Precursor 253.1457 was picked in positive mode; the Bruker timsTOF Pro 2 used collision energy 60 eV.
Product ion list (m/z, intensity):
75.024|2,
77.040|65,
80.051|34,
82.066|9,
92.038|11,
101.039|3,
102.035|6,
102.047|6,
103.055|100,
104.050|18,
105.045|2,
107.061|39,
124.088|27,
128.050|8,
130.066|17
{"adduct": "[M+H]+", "formula": "C15H16N4", "fragments": "107.061 C6H7N2+, 103.055 C8H7+, 77.040 C6H5+", "smiles": "Cc1cnc(NC(C)c2ccc(C#N)cc2)nc1C"}
